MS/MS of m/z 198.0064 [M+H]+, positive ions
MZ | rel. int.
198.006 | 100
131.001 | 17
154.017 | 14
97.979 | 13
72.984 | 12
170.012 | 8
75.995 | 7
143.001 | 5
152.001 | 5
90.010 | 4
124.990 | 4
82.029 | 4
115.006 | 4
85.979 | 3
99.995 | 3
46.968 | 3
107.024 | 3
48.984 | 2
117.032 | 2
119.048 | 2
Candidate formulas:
C7H4ClN3O2 (-0.4 ppm), C6H4N3O3P (+0.5 ppm)
Molecular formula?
C7H4ClN3O2
Which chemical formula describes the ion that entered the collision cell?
C7H5ClN3O2+
What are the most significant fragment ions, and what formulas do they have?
170.012 C6H5ClN3O+, 154.017 C6H5ClN3+, 152.001 C6H3ClN3+
Predicted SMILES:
O=C(O)c1cn2cc(Cl)cnc2n1
Instrument:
Orbitrap ID-X, MSn scans merged into one pseudo-MS2
Which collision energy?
merged NCE 20/40/60
